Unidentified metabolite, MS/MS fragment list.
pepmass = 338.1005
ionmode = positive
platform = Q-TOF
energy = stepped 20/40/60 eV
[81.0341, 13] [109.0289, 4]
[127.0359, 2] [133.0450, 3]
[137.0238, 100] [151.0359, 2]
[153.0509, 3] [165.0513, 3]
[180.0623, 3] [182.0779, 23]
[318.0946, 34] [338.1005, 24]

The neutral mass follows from [M+H]+ as 338.1005 - 1.0073 = 337.0932 Da.
Formula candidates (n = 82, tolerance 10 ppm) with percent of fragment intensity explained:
C12H12FN7O4 -0.8 ppm, 100%
C14H15F4NO4 -1.5 ppm, 100%
C17H14F3NO3 +1.9 ppm, 100%
C9H13F2N7O5 -4.2 ppm, 100%
NOTE: C17H14F3NO3 and C12H12FN7O4 tie on coverage -> reporting C17H14F3NO3 (+1.9 ppm, RDBE 10)
Peak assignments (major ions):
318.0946 C17H14F2NO3+, loss of hydrogen fluoride (FH)
182.0779 C10H10F2N+, loss of C7H5FO3
153.0509 C9H7F2+, loss of C8H8FNO3
137.0238 C7H5O3+, loss of C10H10F3N
109.0289 C6H5O2+, loss of C11H10F3NO
Cleaved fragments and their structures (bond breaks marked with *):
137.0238 *C(=O)c1ccc(O)cc1O
109.0289 *c1ccc(O)cc1O
Here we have 4-[3-(3,5-difluorophenyl)-3-fluoropyrrolidine-1-carbonyl]benzene-1,3-diol, C17H14F3NO3, whose SMILES is O=C(c1ccc(O)cc1O)N1CCC(F)(c2cc(F)cc(F)c2)C1.
